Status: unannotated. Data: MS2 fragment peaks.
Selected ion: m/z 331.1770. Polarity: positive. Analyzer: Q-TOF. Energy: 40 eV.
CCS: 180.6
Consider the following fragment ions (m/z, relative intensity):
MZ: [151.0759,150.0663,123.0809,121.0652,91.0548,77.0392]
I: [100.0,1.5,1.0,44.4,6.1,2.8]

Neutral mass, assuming [M+H]+: 331.1770 - 1.0073 = 330.1697 Da.
Formula: C17H22N4O3, +1.6 ppm, RDBE 9 (one of 39 candidates at 10 ppm).
How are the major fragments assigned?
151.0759 C9H11O2+, loss of C8H12N4O
121.0652 C8H9O+, loss of C9H14N4O2; methoxybenzyl
91.0548 C7H7+, loss of C10H16N4O3; benzyl/tropylium
Solution: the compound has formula C17H22N4O3 and SMILES COc1ccc(CN(C)C(=O)C2CCc3nncn3C2)c(OC)c1.
